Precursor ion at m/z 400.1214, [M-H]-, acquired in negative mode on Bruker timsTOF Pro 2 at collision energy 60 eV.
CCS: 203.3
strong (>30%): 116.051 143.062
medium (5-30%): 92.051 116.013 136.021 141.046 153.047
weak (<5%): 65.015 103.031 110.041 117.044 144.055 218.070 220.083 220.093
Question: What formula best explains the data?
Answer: C22H16FN5O2
Question: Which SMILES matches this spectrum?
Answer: NC(=O)c1cc(NC(=O)c2cn(-c3ccccc3)nc2-c2cccnc2)ccc1F
